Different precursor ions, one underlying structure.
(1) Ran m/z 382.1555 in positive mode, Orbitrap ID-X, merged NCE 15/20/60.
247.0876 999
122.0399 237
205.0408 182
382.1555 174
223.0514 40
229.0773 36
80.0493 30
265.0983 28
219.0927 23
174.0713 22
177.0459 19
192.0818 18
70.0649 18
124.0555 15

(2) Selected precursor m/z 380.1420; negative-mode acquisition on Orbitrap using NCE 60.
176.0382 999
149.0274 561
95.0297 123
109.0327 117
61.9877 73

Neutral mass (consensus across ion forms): 381.1482 from 382.1555 as [M+H]+; 381.1493 from 380.1420 as [M-H]-
Question: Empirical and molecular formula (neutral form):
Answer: C21H20FN3O3
Question: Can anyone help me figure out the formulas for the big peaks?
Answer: from the [M+H]+ precursor, 247.0876 C13H12FN2O2+; 229.0773 C13H10FN2O+; 205.0408 C10H6FN2O2+
Question: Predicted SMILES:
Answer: CCCOc1cn(-c2ccc(F)cc2)nc1C(=O)Nc1cccc(C(C)=O)c1
